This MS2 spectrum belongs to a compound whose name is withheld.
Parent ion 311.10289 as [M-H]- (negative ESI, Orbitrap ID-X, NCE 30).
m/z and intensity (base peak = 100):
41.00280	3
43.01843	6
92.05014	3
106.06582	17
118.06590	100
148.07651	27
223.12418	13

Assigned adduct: [M-H]-. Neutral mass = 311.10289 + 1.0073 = 312.1102 Da.
For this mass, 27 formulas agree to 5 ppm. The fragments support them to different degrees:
C12H17ClN6O2 0.0 ppm, 92%
C15H18F2N2OS -2.0 ppm, 100%
C17H16N2O4 -2.7 ppm, 100%
C8H18FN6O4P -3.0 ppm, 100%
Rather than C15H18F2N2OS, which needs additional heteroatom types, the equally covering C17H16N2O4 is selected (-2.7 ppm, RDBE 11).
Annotated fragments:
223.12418 C15H15N2-, loss of C2O4
148.07651 C9H10NO-, loss of C8H5NO3
118.06590 C8H8N-, loss of C9H7NO4
106.06582 C7H8N-, loss of C10H7NO4
43.01843 C2H3O-, loss of C15H12N2O3
Annotated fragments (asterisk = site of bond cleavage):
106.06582 *CN(*)c1ccccc1
The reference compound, O=C(Nc1ccccc1)OCC1CN(c2ccccc2)C(=O)O1, has the formula C17H16N2O4.
